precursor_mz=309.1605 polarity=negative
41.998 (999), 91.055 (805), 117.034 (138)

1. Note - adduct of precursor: [M-H]-
2. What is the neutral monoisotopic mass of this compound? 310.1681
3. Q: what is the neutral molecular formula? C19H22N2O2
4. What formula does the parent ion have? C19H21N2O2-
5. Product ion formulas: 117.034 C8H5O-; 91.055 C7H7-; 41.998 CNO-
6. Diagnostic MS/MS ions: 41.998 = cyanate
7. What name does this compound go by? N,N'-propane-1,3-diylbis(2-phenylacetamide)
8. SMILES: O=C(Cc1ccccc1)NCCCNC(=O)Cc1ccccc1
9. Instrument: Orbitrap ID-X
10. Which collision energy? 60% (normalized)
